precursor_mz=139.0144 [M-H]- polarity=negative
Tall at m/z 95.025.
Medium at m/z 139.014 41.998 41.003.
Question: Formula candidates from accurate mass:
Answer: C3H6F2N2S (-2.1 ppm), C5H4N2O3 (-3.7 ppm)
Question: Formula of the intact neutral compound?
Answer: C5H4N2O3
Question: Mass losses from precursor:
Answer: CO2 (carbon dioxide) to 95.025
Question: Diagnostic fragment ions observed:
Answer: 41.998 = cyanate
Question: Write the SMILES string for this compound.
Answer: O=C(O)c1cnc[nH]c1=O
Question: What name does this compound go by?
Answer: 4-Hydroxypyrimidine-5-carboxylic acid
Question: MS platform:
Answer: Orbitrap ID-X, MSn scans merged into one pseudo-MS2
Question: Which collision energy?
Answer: merged NCE 20/30/40/60
